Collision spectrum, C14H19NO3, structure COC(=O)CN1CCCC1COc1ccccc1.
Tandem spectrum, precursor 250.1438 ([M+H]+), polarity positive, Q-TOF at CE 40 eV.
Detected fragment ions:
strong (>30%): 96.082
medium (5-30%): 77.040 79.055 82.066 105.071 128.070 156.103 190.124
CCS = 157.3
